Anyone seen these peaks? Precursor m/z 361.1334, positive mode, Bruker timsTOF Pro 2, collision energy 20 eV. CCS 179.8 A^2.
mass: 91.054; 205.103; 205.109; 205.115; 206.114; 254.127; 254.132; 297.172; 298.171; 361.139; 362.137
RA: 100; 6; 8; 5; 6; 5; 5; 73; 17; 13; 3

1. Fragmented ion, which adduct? [M+H]+
2. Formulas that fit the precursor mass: C17H20N4O3S (+1.4 ppm), C14H19ClF2N6O (-4.4 ppm), C14H18F2N4O5 (+4.4 ppm), C10H17FN10O2S (+5.7 ppm), C13H22ClN6O2P (+8.6 ppm); 98 CHNOPSFCl formulas within 10 ppm
3. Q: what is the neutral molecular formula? C17H20N4O3S
4. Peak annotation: 205.109 C10H13N4O+; 91.054 C7H7+
5. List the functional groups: amide, sulfonamide, benzene ring, piperazine
6. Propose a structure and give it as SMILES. Cc1cnc(C(=O)N2CCN(S(=O)(=O)Cc3ccccc3)CC2)cn1
